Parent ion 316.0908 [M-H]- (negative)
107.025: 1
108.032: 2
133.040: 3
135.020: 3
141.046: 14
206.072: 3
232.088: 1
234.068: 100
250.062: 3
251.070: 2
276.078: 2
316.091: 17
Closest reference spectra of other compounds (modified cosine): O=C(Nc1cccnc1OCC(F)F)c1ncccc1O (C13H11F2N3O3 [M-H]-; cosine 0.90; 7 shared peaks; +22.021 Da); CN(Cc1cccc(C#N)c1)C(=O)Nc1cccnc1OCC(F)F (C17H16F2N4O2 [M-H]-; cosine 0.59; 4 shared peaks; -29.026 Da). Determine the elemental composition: C16H13F2N3O2. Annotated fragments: 234.068 C14H8N3O-; 206.072 C13H8N3-; 141.046 C9H5N2-; 135.020 C6H3N2O2-. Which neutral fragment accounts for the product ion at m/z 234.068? C2H4F2O. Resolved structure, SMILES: O=C(Nc1cccnc1OCC(F)F)c1cccc2cc[nH]c12. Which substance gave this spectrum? N-[2-(2,2-difluoroethoxy)pyridin-3-yl]-1H-indole-7-carboxamide. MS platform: Bruker timsTOF Pro 2. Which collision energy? 20/40/60 eV combined. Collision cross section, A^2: 166.2.
